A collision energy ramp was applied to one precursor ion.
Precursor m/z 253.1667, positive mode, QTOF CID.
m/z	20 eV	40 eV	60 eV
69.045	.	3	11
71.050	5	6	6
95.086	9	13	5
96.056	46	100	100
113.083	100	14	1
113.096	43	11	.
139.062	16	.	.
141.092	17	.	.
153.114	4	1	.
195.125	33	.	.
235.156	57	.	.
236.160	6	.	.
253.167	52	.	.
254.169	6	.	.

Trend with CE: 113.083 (C4H9N4+) dominant early, 96.056 (C4H6N3+) dominant late.
Adduct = [M+H]+
Fragments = 235.156 C12H19N4O+; 195.125 C9H15N4O+; 141.092 C8H13O2+; 139.062 C5H7N4O+; 113.096 C7H13O+; 113.083 C4H9N4+; 96.056 C4H6N3+; 95.086 C7H11+
Formula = C12H20N4O2
Smiles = C(NC(=O)C1CCCOC1CC)c1ncn(C)n1
